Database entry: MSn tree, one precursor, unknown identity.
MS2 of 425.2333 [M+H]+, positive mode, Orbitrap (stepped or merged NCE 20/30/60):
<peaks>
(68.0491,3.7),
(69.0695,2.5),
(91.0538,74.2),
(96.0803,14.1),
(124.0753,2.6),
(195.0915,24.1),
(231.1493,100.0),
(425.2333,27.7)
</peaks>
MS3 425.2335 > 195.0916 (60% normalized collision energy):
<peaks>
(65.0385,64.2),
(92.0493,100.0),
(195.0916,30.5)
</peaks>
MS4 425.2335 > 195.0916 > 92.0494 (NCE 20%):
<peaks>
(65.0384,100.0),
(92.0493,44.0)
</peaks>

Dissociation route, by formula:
C27H29N4O+ -(C14H18N2O)-> C13H11N2+
1. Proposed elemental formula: C27H28N4O
2. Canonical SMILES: c1cccc2nc(-c3ccccc3)n(C(C(=O)NCc3ccccc3)C3CCNCC3)c12
